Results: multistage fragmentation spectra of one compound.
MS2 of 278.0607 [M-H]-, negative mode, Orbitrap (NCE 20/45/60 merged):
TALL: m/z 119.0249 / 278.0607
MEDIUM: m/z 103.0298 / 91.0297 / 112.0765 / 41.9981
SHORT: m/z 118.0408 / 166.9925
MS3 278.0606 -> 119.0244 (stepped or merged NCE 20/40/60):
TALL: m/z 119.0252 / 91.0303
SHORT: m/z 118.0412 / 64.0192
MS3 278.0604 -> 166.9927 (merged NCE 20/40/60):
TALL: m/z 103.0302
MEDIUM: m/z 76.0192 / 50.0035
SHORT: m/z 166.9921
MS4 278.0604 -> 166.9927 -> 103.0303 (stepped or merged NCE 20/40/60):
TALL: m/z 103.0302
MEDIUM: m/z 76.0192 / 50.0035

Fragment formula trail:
C12H12N3O3S- -(C6H9NO)-> C6H3N2O2S- -(O2S)-> C6H3N2-
- Suggest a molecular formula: C12H13N3O3S
- Structure, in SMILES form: N#Cc1cncc(S(=O)(=O)NC(=O)C2CCCC2)c1
